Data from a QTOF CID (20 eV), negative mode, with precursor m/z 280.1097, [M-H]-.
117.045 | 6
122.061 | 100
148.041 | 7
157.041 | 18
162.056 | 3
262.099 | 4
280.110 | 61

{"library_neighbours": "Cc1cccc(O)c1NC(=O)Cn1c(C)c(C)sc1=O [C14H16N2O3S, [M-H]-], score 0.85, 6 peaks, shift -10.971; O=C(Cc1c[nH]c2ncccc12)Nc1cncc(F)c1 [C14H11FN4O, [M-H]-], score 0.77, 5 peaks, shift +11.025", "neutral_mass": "281.1164", "candidate_formulas": "C8H17ClFN7O (+0.9 ppm), C10H21Cl2N5 (-1.5 ppm), C16H15N3O2 (+2.0 ppm), C8H19N5O4S (+4.3 ppm), C10H20ClN3O4 (+9.8 ppm); 21 CHNOPSFCl formulas within 10 ppm", "formula": "C16H15N3O2", "precursor_ion": "C16H14N3O2-", "fragments": "262.099 C16H12N3O-, 157.041 C9H5N2O-, 148.041 C8H6NO2-, 122.061 C7H8NO-, 117.045 C7H5N2-", "neutral_losses": "H2O (water) to 262.099", "name": "N-(2-hydroxy-3-methylphenyl)-2-(1H-indazol-1-yl)acetamide", "smiles": "Cc1cccc(NC(=O)Cn2ncc3ccccc32)c1O"}
